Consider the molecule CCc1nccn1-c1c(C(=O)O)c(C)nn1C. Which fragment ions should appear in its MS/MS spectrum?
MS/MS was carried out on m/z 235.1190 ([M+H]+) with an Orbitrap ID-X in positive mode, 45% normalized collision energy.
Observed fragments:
[80.049,12%] <C5H6N+>|[92.049,25%]|[95.060,32%] <C5H7N2+>|[107.060,19%] <C6H7N2+>|[110.060,16%]|[119.060,100%]|[134.071,12%]|[138.066,15%]|[152.081,17%]|[162.066,28%]|[217.108,10%] <C11H13N4O+>|[235.119,16%] <C11H15N4O2+>
